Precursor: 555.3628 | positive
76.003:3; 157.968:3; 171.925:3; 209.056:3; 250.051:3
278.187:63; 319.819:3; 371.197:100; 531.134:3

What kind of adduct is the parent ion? [2M+H]+. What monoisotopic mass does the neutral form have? 277.1790. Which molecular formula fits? C15H23N3O2. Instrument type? Bruker timsTOF Pro 2. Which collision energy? 20 eV. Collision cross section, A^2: 221.0.
